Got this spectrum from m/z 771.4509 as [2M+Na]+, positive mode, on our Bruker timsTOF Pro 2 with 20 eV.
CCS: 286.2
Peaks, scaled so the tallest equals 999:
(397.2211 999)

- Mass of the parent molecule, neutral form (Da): 374.2318
- Neutral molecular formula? C20H30N4O3
- What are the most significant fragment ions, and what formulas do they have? 397.2211 C20H30N4NaO3+
